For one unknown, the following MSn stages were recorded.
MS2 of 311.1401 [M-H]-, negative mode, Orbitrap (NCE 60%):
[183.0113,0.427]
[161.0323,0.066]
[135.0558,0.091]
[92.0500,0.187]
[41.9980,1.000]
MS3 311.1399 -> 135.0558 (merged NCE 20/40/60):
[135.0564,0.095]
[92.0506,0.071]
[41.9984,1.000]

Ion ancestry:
C18H19N2O3- -(C11H12O2)-> C7H7N2O-
1. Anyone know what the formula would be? C18H20N2O3
2. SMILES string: Cc1ncc(C(=O)O)cc1C(=O)NCc1ccc(C(C)C)cc1
